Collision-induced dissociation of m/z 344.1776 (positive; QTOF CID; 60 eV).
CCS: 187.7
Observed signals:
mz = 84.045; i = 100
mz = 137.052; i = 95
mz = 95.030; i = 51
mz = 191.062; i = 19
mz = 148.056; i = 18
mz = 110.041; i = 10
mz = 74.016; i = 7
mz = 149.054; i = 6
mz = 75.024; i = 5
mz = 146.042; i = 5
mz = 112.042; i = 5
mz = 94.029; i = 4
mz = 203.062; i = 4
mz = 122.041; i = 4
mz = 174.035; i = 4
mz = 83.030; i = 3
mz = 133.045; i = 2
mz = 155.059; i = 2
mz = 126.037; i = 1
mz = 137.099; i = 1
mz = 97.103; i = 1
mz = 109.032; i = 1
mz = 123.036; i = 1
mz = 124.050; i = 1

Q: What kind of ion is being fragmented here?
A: [M+H]+
Q: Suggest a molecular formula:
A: C19H22FN3O2
Q: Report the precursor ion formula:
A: C19H23FN3O2+
Q: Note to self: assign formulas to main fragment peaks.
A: 137.052 C7H6FN2+; 95.030 C6H4F+; 84.045 C4H6NO+
Q: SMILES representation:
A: O=C1CC(c2nc(-c3ccc(F)cc3)no2)CN1C1CCCCCC1
